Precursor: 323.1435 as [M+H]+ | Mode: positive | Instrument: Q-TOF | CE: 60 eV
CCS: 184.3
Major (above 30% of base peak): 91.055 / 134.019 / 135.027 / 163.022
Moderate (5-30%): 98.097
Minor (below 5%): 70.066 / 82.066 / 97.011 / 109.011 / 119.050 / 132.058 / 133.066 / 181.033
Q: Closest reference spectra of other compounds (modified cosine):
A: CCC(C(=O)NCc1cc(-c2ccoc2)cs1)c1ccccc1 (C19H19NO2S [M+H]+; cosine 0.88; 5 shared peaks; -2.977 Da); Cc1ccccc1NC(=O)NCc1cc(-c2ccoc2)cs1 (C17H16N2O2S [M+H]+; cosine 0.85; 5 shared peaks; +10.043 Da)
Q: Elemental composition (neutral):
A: C16H22N2O3S
Q: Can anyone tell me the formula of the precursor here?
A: C16H23N2O3S+
Q: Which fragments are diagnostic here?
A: 91.055 = benzyl/tropylium
Q: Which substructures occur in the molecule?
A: amide, sulfone, secondary amine, benzene ring, piperidine
Q: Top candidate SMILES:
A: CC1NCCCC1C(=O)NCc1ccc2c(c1)CCS2(=O)=O
